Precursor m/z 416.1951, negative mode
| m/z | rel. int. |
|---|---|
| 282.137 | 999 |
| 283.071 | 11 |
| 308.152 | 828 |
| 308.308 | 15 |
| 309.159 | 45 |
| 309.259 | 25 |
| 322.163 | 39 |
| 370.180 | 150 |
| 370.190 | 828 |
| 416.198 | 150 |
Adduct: [M+HCOO]-
Neutral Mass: 371.1957
Formula: C19H25N5O3
Precursor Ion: C20H26N5O5-
Smiles: COc1ccccc1CCN(C)c1ncnc2c1ncn2C(CO)C(C)O
Name: (2R,3R)-2-(6-{[2-(2-methoxyphenyl)ethyl](methyl)amino}-9H-purin-9-yl)butane-1,3-diol
Instrument: Bruker timsTOF Pro 2
Collision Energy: 20 eV
Ccs: 199.4
